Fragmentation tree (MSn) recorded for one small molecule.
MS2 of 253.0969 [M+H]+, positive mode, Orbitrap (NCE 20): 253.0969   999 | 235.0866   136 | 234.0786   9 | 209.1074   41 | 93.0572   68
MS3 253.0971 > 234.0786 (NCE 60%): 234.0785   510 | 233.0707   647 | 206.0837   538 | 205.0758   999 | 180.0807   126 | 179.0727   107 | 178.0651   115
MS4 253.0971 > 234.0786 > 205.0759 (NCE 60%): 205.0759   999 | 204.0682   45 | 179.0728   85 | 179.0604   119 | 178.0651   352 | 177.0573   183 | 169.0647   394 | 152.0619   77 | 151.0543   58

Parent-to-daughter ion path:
C15H13N2O2+ -(H3O)-> C15H10N2O+ -(CHO)-> C14H9N2+
formula: C15H12N2O2
smiles: O=C(O)c1cc2ccccc2n1Cc1ccncc1
name: 1-[(pyridin-4-yl)methyl]-1H-indole-2-carboxylic acid
